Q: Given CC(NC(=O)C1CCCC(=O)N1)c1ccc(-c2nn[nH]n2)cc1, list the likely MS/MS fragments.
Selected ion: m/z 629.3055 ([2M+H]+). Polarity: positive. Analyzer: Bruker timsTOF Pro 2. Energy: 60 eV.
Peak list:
(98.060 | 25) <C5H8NO+>, (117.070 | 3), (128.050 | 7) <C9H6N+>, (134.097 | 3) <C9H12N+>, (143.082 | 22) <C6H11N2O2+>, (145.076 | 100) <C9H9N2+>, (173.083 | 3) <C9H9N4+>
Collision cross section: 236.1
